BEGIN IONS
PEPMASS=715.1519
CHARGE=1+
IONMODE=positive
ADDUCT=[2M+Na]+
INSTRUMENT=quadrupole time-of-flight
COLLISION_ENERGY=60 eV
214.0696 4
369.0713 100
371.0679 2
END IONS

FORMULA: C17H18N2O2S2
RDBE: 10
GROUPS: amide; thioether; benzene ring; thiophene
SMILES: Cc1cccc(NC(=O)C2CSCN2C(=O)c2ccsc2)c1C
NAME: N-(2,3-dimethylphenyl)-3-(thiophene-3-carbonyl)-1,3-thiazolidine-4-carboxamide
